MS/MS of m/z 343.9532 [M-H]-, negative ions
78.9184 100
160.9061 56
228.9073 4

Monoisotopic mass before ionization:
344.9605
Chemical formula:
C11H12BrN3OS2
Neutral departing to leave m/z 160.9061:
C7H9N3OS
Indicative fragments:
78.9184 = bromide
Inferred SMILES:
CC(C)(C)c1nnc(NC(=O)c2sccc2Br)s1
Instrument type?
Orbitrap ID-X
Collision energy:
NCE 60%
